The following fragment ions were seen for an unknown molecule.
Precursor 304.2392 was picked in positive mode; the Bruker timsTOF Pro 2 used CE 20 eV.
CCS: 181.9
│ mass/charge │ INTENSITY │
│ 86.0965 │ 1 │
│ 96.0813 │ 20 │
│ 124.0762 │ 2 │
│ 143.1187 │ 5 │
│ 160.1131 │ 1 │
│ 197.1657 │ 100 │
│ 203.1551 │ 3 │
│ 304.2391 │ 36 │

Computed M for [M+H]+: 304.2392 - 1.0073 = 303.2319
For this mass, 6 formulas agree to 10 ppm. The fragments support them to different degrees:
C15H30FN3O2 -0.9 ppm, 96%
C18H29N3O +2.8 ppm, 100%
C15H33N3OS -8.3 ppm, 96%
C18H29N3O explains the most fragment signal, so it is taken as the formula (+2.8 ppm, 6 rings plus double bonds).
Taking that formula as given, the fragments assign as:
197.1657 C11H21N2O+, loss of C7H9N
143.1187 C7H15N2O+, loss of C11H15N
96.0813 C6H10N+, loss of C12H20N2O
Everything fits 2-{4-[(2-methylphenyl)amino]piperidin-1-yl}-N-(2-methylpropyl)acetamide, C18H29N3O, SMILES Cc1ccccc1NC1CCN(CC(=O)NCC(C)C)CC1.
